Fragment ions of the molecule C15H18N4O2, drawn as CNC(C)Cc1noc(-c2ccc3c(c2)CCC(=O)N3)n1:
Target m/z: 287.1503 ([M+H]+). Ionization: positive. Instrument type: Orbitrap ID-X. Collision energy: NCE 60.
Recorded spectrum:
42.034;0.03
56.049;0.03
58.065;0.66
91.054;0.06
97.076;0.04
104.049;0.04
114.102;0.02
117.057;0.04
118.065;0.38
146.060;0.16
164.070;0.13
174.055;1.00
